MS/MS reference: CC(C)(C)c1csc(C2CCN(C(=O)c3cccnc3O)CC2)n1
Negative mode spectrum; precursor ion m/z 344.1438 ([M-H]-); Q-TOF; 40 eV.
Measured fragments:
Mz=93.0217; int=6; ann=C5H3NO- / Mz=94.0300; int=19; ann=C5H4NO- / Mz=119.0249; int=2; ann=C6H3N2O- / Mz=121.0173; int=5; ann=C6H3NO2- / Mz=137.0354; int=14; ann=C6H5N2O2- / Mz=140.0541; int=6; ann=C7H10NS- / Mz=145.0407; int=4; ann=C8H5N2O- / Mz=150.0438; int=4; ann=C7H6N2O2- / Mz=150.0554; int=2; ann=C8H8NO2- / Mz=151.0507; int=2; ann=C7H7N2O2- / Mz=154.0692; int=3; ann=C8H12NS- / Mz=163.0514; int=15; ann=C8H7N2O2- / Mz=223.1270; int=4; ann=C12H19N2S- / Mz=227.0708; int=5 / Mz=230.0937; int=2 / Mz=249.1075; int=2; ann=C13H17N2OS- / Mz=318.1283; int=3; ann=C16H20N3O2S- / Mz=326.1337; int=2; ann=C18H20N3OS- / Mz=328.1123; int=9; ann=C17H18N3O2S- / Mz=344.1442; int=100; ann=C18H22N3O2S-
